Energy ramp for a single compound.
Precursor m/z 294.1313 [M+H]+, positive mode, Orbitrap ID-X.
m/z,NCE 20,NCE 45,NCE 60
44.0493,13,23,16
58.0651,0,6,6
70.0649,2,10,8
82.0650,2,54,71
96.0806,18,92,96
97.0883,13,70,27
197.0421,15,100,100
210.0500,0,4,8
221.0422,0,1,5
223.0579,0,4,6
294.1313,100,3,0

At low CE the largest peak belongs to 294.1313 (C19H20NS+); by high CE, 197.0421 (C13H9S+) is largest.
For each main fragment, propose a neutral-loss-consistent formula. 197.0421 C13H9S+, 97.0883 C6H11N+, 96.0806 C6H10N+, 82.0650 C5H8N+, 44.0493 C2H6N+. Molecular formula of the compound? C19H19NS. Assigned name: pimethixene. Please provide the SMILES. c12ccccc1Sc1ccccc1C2=C1CCN(C)CC1.
